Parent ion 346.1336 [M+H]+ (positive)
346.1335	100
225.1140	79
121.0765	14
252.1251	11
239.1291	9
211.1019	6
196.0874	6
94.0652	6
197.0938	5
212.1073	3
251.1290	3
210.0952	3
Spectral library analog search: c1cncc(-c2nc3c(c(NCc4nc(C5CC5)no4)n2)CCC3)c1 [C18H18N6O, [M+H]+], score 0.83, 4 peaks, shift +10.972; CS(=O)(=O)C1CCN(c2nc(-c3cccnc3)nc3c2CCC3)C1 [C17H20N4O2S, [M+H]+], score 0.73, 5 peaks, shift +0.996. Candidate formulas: C14H13F2N9 (+0.4 ppm), C12H22ClF2N3O4 (-1.1 ppm), C16H19N5O2S (+1.1 ppm), C15H23NO6S (+5.0 ppm), C16H16FN5O3 (+7.6 ppm); 64 CHNOPSFCl formulas within 10 ppm. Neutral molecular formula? C16H19N5O2S. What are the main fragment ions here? 252.1251 C14H14N5+, 251.1290 C15H15N4+, 239.1291 C14H15N4+, 225.1140 C13H13N4+, 211.1019 C9H15N4S+, 196.0874 C12H10N3+, 121.0765 C7H9N2+. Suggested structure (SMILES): C1CCc2nc(-c3cccnc3)nc(N3CC(NS(C)(=O)=O)C3)c21. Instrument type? Bruker timsTOF Pro 2. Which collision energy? stepped 20/40/60 eV. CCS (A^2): 184.1.
